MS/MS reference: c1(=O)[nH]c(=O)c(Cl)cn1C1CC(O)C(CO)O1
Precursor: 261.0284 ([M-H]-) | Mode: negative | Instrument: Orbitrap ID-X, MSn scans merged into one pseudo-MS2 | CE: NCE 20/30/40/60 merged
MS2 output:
high (> 30 %)	41.9982; 261.0272; 170.9964
mid (5–30 %)	144.9808; 127.9907
low (≤ 5 %)	128.9860; 218.0220; 213.0068
